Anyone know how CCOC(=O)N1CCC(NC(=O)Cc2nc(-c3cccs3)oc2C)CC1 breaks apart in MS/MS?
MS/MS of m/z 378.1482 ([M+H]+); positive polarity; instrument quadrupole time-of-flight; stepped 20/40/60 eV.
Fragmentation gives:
378.1489 100 C18H24N3O4S+
205.0438 45 C10H9N2OS+
178.0330 45 C9H8NOS+
206.0311 24
84.0812 22 C5H10N+
110.0063 18
128.0714 15 C6H10NO2+
156.1024 10 C8H14NO2+
110.9924 9
288.1179 7 C15H18N3OS+
332.1074 5 C16H18N3O3S+
Ion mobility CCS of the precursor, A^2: 185.5
